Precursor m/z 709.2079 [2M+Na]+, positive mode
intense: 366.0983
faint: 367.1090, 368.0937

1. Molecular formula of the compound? C15H21NO6S
2. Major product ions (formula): 366.0983 C15H21NNaO6S+
3. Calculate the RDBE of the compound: 6
4. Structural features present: carboxylic acid; methoxy; sulfonamide; benzene ring; piperidine
5. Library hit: 1-(2,5-dimethoxy-4-methylbenzenesulfonyl)piperidine-4-carboxylic acid
6. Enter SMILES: COc1cc(S(=O)(=O)N2CCC(C(=O)O)CC2)c(OC)cc1C
7. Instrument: Bruker timsTOF Pro 2
8. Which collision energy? 60 eV
9. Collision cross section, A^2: 262.8
